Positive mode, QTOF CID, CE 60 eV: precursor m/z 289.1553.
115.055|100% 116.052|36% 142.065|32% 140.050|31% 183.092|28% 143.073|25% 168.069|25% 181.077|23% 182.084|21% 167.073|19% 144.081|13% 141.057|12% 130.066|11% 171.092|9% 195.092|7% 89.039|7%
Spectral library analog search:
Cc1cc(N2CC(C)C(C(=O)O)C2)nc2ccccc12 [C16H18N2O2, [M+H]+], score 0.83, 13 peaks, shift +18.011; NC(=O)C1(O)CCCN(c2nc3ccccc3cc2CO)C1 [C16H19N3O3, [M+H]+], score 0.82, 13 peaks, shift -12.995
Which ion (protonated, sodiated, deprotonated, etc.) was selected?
[M+H]+
Q: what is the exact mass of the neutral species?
288.1474
Possible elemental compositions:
C16H20N2O3 (+2.2 ppm), C11H21ClN6O (+5.2 ppm), C10H21N6O2P (+5.8 ppm), C11H20F4N2O2 (+6.7 ppm); 20 CHNOPSFCl formulas within 10 ppm
Which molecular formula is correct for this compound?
C16H20N2O3
Groups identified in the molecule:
ester; alcohol; benzene ring; pyridine
Propose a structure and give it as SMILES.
CCOC(=O)c1c(NCC(C)O)nc2ccccc2c1C
